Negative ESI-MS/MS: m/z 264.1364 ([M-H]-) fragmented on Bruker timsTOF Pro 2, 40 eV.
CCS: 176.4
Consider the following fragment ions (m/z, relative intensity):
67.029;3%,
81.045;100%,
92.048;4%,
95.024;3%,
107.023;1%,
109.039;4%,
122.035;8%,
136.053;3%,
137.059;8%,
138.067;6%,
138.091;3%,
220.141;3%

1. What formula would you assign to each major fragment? 138.091 C8H12NO-, 138.067 C6H8N3O-, 137.059 C8H9O2-, 122.035 C5H4N3O-, 109.039 C5H5N2O-, 81.045 C4H5N2-, 67.029 C3H3N2-
2. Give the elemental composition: C13H19N3O3
3. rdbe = 6
4. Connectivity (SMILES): Cn1cncc1C(=O)N(CC(=O)O)C1CCCCC1
